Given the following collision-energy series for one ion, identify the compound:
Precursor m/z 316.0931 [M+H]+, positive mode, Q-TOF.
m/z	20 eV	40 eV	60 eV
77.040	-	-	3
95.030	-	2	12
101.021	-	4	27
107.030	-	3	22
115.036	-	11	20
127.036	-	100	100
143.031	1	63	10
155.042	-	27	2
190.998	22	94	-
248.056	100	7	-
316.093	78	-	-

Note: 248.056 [C10H12F2NO2S+] is the top peak at low CE, replaced by 127.036 [C7H5F2+] once the energy is high.
{"fragments": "248.056 C10H12F2NO2S+; 190.998 C7H5F2O2S+; 127.036 C7H5F2+; 115.036 C6H5F2+", "formula": "C13H15F2N3O2S", "smiles": "Cc1cc(F)c(S(=O)(=O)N(C)CCn2cccn2)cc1F"}
